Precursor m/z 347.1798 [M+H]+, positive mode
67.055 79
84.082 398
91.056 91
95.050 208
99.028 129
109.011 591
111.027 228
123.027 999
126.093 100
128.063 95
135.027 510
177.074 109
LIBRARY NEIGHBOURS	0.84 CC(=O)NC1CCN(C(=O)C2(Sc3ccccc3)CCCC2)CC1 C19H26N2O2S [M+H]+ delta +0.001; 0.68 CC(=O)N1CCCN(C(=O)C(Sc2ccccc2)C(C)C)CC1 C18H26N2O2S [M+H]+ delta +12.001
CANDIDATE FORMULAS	C19H26N2O2S (+3.0 ppm), C14H26F4N2OS (+6.7 ppm), C21H27ClO2 (+7.4 ppm); 54 CHNOPSFCl formulas within 10 ppm
FORMULA	C19H26N2O2S
FRAGMENTS	135.027 C8H7S+, 123.027 C7H7S+, 111.027 C6H7S+, 109.011 C6H5S+, 84.082 C5H10N+
SMILES	CC(=O)N1CCC(NC(=O)C2(Sc3ccccc3)CCCC2)CC1
INSTRUMENT	Bruker timsTOF Pro 2
COLLISION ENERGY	60 eV
CCS	179.4
